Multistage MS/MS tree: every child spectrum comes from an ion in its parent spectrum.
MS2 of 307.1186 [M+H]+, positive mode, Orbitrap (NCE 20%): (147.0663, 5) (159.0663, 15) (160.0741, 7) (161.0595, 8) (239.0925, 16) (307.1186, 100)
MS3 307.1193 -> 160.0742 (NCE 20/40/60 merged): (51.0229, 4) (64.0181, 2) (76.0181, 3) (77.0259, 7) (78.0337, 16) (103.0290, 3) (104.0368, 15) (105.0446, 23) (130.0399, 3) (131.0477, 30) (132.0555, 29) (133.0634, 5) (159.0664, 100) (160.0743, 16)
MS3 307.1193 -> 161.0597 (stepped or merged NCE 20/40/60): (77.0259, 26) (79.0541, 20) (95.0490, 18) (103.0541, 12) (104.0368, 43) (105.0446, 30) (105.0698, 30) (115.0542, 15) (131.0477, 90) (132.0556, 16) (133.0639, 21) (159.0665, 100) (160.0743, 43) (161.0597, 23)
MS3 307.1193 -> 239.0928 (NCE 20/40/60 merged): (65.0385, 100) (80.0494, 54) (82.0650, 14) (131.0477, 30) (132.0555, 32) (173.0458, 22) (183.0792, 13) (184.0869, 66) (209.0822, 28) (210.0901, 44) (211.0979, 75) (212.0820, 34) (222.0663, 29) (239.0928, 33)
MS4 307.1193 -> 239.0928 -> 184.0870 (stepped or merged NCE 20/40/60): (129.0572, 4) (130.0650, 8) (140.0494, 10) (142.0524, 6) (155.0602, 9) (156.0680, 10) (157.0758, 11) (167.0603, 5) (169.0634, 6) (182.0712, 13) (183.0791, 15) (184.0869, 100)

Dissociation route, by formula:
C17H15N4O2+ -(C9H7O2)-> C8H8N4+
C17H15N4O2+ -(C7H6N4)-> C10H9O2+
C17H15N4O2+ -(C4H4O)-> C13H11N4O+ -(C2HNO)-> C11H10N3+
formula	C17H14N4O2
smiles	c1coc(C(CNc2ncnc3cnccc23)c2ccco2)c1
